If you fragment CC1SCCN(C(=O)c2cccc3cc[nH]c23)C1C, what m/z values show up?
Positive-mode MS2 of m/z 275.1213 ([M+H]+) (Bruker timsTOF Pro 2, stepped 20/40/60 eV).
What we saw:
{"peaks": [[89.039, 134], [116.050, 651, "C8H6N+"], [144.046, 999, "C9H6NO+"]]}
CCS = 162.5
